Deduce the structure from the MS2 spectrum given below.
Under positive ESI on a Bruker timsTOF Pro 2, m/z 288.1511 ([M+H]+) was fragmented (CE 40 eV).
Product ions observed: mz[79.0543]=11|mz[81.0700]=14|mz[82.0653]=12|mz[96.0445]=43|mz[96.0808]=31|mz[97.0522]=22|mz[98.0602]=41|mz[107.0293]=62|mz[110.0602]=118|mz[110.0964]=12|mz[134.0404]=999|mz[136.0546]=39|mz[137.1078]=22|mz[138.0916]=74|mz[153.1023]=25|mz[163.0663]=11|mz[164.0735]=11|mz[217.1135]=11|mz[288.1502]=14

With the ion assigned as [M+H]+, the free molecule has mass 288.1511 - 1.0073 = 287.1438.
With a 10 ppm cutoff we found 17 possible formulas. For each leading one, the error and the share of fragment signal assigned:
C16H18FN3O +1.5 ppm, 97%
C9H15F2N9 +6.9 ppm, 76%
C11H21N5O2S +7.8 ppm, 96%
Fragments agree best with C16H18FN3O, which has 9 rings plus double bonds and a +1.5 ppm error.
Fragments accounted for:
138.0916 C8H12NO+, loss of C8H7FN2
136.0546 C8H7FN+, loss of C8H12N2O
134.0404 C8H5FN+, loss of C8H14N2O
110.0602 C6H8NO+, loss of C10H11FN2
107.0293 C7H4F+, loss of C9H15N3O
98.0602 C5H8NO+, loss of C11H11FN2
96.0445 C5H6NO+, loss of C11H13FN2
Portions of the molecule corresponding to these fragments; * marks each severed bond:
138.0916 *CCCC1C(=O)N(C)CC1*
136.0546 *Cc1ccc(F)cc1C#N
134.0404 *Cc1ccc(F)cc1C#N
110.0602 *CC1C(=O)N(C)CC1*
Thus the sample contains 2-{[(4aR,7aS)-6-methyl-5-oxo-octahydro-1H-pyrrolo[3,4-b]pyridin-1-yl]methyl}-5-fluorobenzonitrile (C16H18FN3O), drawn as CN1CC2C(CCCN2Cc2ccc(F)cc2C#N)C1=O.
